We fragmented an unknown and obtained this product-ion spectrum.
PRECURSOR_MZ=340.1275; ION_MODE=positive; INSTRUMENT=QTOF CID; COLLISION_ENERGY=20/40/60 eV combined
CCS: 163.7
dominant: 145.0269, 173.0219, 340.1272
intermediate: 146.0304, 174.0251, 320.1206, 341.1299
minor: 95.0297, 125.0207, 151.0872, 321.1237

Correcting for [M+H]+, the parent compound comes out at 340.1275 - 1.0073 = 339.1202 Da.
At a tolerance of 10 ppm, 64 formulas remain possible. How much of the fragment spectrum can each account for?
C9H16F3N9S +0.2 ppm, 94%
C11H14FN9O3 -0.4 ppm, 94%
C17H20F2NO2P +0.7 ppm, 94%
C13H17F4N3O3 -1.1 ppm, 94%
C16H16F3N3O2 +2.2 ppm, 94%
Candidates C16H16F3N3O2 and C9H16F3N9S share identical fragment coverage; final call C16H16F3N3O2 (+2.2 ppm, RDBE 9).
Here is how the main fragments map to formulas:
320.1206 C16H16F2N3O2+, loss of hydrogen fluoride (FH)
173.0219 C8H4F3O+, loss of C8H13N3O
145.0269 C7H4F3+, loss of C9H13N3O2
Thus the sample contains 3-(3-methyl-1,2,4-oxadiazol-5-yl)-1-[2-(trifluoromethyl)benzoyl]piperidine (C16H16F3N3O2), drawn as Cc1noc(C2CCCN(C(=O)c3ccccc3C(F)(F)F)C2)n1.
